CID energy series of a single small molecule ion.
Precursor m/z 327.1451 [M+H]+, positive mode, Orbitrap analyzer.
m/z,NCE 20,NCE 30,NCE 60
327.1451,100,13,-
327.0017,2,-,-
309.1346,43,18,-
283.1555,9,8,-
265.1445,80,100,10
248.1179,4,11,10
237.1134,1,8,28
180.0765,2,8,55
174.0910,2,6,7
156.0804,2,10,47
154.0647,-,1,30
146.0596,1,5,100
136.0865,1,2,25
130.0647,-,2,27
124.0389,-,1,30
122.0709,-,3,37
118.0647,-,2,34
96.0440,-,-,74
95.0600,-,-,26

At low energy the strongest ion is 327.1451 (C17H19N4O3+), but at high energy 146.0596 (C9H8NO+) outgrows it.
1. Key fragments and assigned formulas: 309.1346 C17H17N4O2+; 265.1445 C16H17N4+; 237.1134 C14H13N4+; 180.0765 C8H10N3O2+; 156.0804 C11H10N+; 154.0647 C11H8N+; 146.0596 C9H8NO+; 136.0865 C7H10N3+
2. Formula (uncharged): C17H18N4O3
3. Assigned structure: Cc1cc(C(=O)O)nc(N2CCCC(C(=O)c3ccccn3)C2)n1
